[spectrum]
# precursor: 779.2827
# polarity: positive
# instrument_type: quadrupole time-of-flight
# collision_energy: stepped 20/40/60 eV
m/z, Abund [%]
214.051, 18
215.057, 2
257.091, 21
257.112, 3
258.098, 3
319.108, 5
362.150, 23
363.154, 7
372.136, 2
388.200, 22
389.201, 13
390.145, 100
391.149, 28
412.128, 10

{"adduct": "[2M+H]+", "neutral_mass": "389.1376", "precursor_ion": "C44H39N6O8+", "fragments": "390.145 C22H20N3O4+, 362.150 C21H20N3O3+, 319.108 C19H15N2O3+, 257.091 C14H13N2O3+, 214.051 C12H8NO3+", "formula": "C22H19N3O4", "rdbe": "15", "groups": "amide, lactam, benzene ring, piperazine, furan", "smiles": "c1coc(C(=O)Nc2cccc(C(=O)N3CCNC(=O)C3c3ccccc3)c2)c1"}
